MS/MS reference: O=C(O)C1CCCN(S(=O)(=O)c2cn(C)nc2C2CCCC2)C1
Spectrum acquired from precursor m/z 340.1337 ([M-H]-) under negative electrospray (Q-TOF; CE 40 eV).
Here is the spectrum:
**>30%** 228.080 [C9H14N3O2S-] / 296.143 [C14H22N3O2S-] / 213.070 [C9H13N2O2S-]
**5-30%** 133.010
**<5%** 79.980 [H2NO2S-]
Collision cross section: 188.4
